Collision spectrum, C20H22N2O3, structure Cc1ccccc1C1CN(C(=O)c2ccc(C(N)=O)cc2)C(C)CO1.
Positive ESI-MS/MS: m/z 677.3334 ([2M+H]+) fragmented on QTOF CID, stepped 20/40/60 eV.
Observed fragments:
148.0397,25% 174.1283,3% 206.0821,10%
221.0970,9% 322.1449,6% 339.1719,100%
